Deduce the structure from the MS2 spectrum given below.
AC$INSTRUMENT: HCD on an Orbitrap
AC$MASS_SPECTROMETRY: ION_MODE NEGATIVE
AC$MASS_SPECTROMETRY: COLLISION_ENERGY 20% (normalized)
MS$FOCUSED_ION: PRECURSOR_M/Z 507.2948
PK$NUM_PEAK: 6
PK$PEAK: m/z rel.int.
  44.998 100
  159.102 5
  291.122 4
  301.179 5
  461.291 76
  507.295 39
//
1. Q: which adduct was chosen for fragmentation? [M+HCOO]-
2. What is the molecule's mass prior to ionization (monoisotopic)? 462.2981
3. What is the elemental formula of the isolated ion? C28H43O8-
4. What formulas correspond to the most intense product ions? 301.179 C19H25O3-; 159.102 C8H15O3-
5. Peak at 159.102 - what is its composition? C8H15O3-
6. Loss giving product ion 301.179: C9H18O5
7. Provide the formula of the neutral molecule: C27H42O6
8. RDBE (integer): 7
9. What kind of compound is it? Lipids and lipid-like molecules / Steroids and steroid derivatives
10. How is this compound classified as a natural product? Terpenoids > Steroids > Ecdysteroids
11. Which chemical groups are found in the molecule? ketone, alcohol, steroid-type tetracycle
12. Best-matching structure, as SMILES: CC(C)(O)CCC(O)C(C)(O)C1CC=C2C3=C(CCC21C)C1(C)CC(O)C(O)CC1C(=O)C3
13. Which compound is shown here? Podecdysone B
